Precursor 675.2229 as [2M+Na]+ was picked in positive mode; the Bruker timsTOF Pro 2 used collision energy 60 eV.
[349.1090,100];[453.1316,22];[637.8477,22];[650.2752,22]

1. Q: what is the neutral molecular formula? C17H15FN4O2
